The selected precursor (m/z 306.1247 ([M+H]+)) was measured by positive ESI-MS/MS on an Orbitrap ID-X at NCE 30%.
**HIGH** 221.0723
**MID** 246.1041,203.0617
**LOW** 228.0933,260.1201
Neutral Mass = 305.1176
Precursor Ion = C15H17FN3O3+
Fragments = 246.1041 C13H13FN3O+; 228.0933 C13H11FN3+; 203.0617 C11H8FN2O+
Formula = C15H16FN3O3
Rdbe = 9
Groups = ester, amide, methoxy, benzene ring, pyrazole, aryl fluoride
Smiles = N(C(=O)c1cc(C)n(-c2cccc(F)c2)n1)C(C)C(=O)OC
